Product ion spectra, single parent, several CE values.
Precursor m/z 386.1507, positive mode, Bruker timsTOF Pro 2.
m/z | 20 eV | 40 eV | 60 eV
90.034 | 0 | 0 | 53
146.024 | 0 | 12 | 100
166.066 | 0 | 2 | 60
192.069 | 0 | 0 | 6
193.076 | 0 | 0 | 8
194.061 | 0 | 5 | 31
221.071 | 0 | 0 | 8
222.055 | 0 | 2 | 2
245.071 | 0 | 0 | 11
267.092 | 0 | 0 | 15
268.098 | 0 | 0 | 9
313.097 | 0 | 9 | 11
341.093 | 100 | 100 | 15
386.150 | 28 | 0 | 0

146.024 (C8H4NO2+) becomes the base peak at high energy, while 341.093 (C21H13N2O3+) holds that role at low energy.
Adduct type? [M+H]+
MS2 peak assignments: 341.093 C21H13N2O3+, 313.097 C20H13N2O2+, 267.092 C19H11N2+, 245.071 C16H9N2O+, 194.061 C13H8NO+, 166.066 C12H8N+, 146.024 C8H4NO2+, 90.034 C6H4N+
Which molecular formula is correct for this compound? C23H19N3O3
Translate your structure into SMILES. CN(C)C(=O)c1ccccc1NC(=O)c1cc(-c2ccco2)nc2ccccc12
